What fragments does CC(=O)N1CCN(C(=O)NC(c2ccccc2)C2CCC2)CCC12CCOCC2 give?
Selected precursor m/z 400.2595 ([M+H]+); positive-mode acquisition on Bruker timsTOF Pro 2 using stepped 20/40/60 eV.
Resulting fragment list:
Peak m/z,I,assignment
86.0597,75,C4H8NO+
87.0550,29,C3H7N2O+
91.0542,100,C7H7+
115.0868,28,C5H11N2O+
129.0661,26,C5H9N2O2+
145.1014,40,C11H13+
213.1602,49,C11H21N2O2+
256.1664,41,C12H22N3O3+
